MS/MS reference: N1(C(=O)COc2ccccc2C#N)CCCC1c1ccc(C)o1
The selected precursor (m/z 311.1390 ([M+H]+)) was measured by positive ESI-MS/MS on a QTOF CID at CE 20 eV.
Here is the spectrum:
311.139 3 C18H19N2O3+
229.098 48 C13H13N2O2+
201.103 5 C12H13N2O+
135.081 100 C9H11O+
117.070 8 C9H9+
82.066 4 C5H8N+
70.066 3 C4H8N+
